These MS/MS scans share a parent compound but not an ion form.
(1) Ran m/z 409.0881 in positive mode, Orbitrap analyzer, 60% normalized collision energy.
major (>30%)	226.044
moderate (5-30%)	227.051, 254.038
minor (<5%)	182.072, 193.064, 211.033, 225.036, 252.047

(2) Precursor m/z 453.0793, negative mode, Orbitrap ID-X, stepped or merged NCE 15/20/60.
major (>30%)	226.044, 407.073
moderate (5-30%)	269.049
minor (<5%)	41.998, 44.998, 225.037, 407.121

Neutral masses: 408.0808 from 409.0881 as [M+H]+, 408.0811 from 453.0793 as [M+HCOO]-.
Suggest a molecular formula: C21H17ClN4OS
Which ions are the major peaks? from the [M+HCOO]- precursor, 407.073 C21H16ClN4OS-, 226.044 C12H8N3S-
What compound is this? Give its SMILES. Nc1c(C(=O)NCCc2ccc(Cl)cc2)sc2nc(-c3ccncc3)ccc12
